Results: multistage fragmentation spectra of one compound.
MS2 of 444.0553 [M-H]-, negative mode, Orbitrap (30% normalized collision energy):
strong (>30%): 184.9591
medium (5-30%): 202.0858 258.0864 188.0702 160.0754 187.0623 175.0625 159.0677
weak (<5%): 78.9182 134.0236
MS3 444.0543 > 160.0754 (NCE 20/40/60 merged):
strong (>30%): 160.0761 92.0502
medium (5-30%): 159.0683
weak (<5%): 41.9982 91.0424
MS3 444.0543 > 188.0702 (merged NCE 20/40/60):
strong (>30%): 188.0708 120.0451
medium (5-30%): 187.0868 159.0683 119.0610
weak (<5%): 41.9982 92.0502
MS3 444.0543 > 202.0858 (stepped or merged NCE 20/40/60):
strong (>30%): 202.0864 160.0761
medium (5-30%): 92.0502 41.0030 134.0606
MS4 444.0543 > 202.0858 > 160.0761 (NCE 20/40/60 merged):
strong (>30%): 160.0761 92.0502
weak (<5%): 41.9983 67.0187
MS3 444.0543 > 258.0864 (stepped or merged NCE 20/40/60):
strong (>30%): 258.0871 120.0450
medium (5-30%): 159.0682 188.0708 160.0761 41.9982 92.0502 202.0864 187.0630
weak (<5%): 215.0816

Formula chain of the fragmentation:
C20H19BrN3O4- -(C7H7BrO)-> C13H12N3O3-
Question: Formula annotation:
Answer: C20H20BrN3O4
Question: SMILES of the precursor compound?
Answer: Cc1cc(Br)ccc1OCC(=O)NNC(=O)c1ccc(NC(=O)C2CC2)cc1
